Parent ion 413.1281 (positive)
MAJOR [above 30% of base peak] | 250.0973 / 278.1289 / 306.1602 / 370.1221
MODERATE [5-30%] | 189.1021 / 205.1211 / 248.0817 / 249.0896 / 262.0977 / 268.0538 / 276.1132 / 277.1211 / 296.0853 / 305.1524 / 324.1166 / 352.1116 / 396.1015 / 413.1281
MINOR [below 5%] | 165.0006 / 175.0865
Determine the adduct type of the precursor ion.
[M+H]+
Exact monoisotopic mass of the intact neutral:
412.1205
Formula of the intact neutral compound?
C20H20N4O4S
Product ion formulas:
370.1221 C19H20N3O3S+; 324.1166 C18H18N3OS+; 306.1602 C19H20N3O+
Annotated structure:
CCn1c(=O)n(CC)c2cc(NC3=C(C(N)=O)S(=O)(=O)c4ccccc43)ccc21
Identified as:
3-[(1,3-DIETHYL-2-OXO-2,3-DIHYDRO-1H-1,3-BENZIMIDAZOL-5-YL)AMINO]-1,1-DIOXO-1H-1-BENZOTHIOPHENE-2-CARBOXAMIDE
MS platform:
Orbitrap ID-X, MSn scans merged into one pseudo-MS2
CE:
merged NCE 20/30/40/60
